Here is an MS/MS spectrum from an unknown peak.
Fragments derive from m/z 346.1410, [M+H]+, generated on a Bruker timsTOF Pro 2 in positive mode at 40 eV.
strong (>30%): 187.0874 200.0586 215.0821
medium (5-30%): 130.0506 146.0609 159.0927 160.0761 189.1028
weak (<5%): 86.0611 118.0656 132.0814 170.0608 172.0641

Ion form [M+H]+; neutral M computed as 346.1410 - 1.0073 = 345.1337.
61 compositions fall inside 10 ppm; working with C17H19N3O5 (+3.6 ppm; RDBE 10).
Peak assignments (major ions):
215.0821 C12H11N2O2+, loss of C5H9NO3
200.0586 C11H8N2O2+, loss of C6H12NO3
189.1028 C11H13N2O+, loss of C6H7NO4
187.0874 C11H11N2O+, loss of C6H9NO4
159.0927 C10H11N2+, loss of C7H9NO5
130.0506 C5H8NO3+, loss of C12H12N2O2
86.0611 C4H8NO+, loss of C13H12N2O4
Rough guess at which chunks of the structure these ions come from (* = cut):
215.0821 *C(=O)c1cn(C)nc1-c1ccccc1OC
189.1028 *c1cn(C)nc1-c1ccccc1OC
187.0874 *c1cn(C)nc1-c1ccccc1OC
159.0927 *c1ccccc1-c1nn(C)cc1*
Confirmed: COc1ccccc1-c1nn(C)cc1C(=O)N1CCOC(C(=O)O)C1 (C17H19N3O5).
Stereo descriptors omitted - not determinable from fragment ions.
